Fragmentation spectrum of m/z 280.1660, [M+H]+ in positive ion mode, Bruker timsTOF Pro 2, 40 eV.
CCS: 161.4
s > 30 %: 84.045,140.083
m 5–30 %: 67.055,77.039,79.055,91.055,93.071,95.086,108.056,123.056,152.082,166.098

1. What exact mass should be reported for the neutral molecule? 279.1583
2. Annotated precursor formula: C14H22N3O3+
3. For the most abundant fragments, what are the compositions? 140.083 C6H10N3O+; 123.056 C6H7N2O+; 84.045 C4H6NO+
4. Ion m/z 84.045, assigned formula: C4H6NO+
5. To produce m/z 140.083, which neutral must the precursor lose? C8H12O2
6. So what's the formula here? C14H21N3O3
7. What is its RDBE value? 6
8. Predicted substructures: alcohol; methoxy; aniline nitrogen; pyrimidine
9. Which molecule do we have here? rac-(1R,3R)-3-[(4-methoxy-6-methylpyrimidin-2-yl)amino]-7-oxaspiro[3.5]nonan-1-ol
10. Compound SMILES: C1CC2(CCO1)C(O)CC2Nc1nc(C)cc(OC)n1
